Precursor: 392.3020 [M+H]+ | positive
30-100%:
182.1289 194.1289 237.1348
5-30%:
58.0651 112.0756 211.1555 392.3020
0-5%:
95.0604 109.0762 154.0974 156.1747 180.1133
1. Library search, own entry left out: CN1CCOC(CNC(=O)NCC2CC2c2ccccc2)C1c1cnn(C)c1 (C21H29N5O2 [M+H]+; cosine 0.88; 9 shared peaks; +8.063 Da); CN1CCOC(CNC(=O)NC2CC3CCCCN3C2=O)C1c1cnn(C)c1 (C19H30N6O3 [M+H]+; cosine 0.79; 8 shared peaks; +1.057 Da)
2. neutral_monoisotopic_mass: 391.2947
3. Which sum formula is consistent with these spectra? C21H37N5O2
4. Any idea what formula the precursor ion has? C21H38N5O2+
5. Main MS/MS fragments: 237.1348 C11H17N4O2+; 211.1555 C10H19N4O+; 194.1289 C10H16N3O+; 182.1289 C9H16N3O+; 156.1747 C10H22N+; 154.0974 C7H12N3O+; 112.0756 C6H10NO+; 58.0651 C3H8N+
6. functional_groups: tertiary amine; urea; morpholine; pyrazole
7. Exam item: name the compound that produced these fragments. rac-3-(4,4-diethylcyclohexyl)-1-{[(2R,3R)-4-methyl-3-(1-methyl-1H-pyrazol-4-yl)morpholin-2-yl]methyl}urea
8. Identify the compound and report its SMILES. CCC1(CC)CCC(NC(=O)NCC2OCCN(C)C2c2cnn(C)c2)CC1
9. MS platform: Orbitrap ID-X
10. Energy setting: NCE 20%
